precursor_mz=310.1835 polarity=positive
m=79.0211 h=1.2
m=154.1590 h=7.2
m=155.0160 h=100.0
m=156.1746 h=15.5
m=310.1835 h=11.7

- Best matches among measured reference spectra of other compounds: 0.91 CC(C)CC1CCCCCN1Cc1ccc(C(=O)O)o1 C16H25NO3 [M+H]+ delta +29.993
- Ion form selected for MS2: [M+H]+
- What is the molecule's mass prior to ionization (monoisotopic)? 309.1763
- Give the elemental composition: C17H27NO2S
- Which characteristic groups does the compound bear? carboxylic acid, tertiary amine, thiophene
- Compound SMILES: c1(CN2CCCC(C(C)(C)C)CC2)cc(C(=O)O)sc1C
- MS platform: Orbitrap ID-X
- Collision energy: 30% (normalized)
